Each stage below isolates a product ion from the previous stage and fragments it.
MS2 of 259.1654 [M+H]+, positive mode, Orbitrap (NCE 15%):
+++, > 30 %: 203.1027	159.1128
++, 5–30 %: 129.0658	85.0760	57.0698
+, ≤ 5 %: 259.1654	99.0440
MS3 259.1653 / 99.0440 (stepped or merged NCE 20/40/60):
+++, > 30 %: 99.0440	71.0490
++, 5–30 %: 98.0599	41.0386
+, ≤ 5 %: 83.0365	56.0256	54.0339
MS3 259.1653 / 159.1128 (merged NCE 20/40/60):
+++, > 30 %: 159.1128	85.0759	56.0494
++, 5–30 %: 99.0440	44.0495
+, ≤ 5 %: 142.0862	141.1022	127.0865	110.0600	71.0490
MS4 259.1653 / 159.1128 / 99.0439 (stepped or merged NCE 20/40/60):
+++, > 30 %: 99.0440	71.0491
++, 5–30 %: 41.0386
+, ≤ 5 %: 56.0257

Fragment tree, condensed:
C12H23N2O4+, minus C7H16N2O2 gives C5H7O2+
C12H23N2O4+, minus C5H8O2 gives C7H15N2O2+, minus C2H8N2 gives C5H7O2+
Formula	C12H22N2O4
Smiles	COC(=O)CC1CN(C(=O)OC(C)(C)C)CCN1
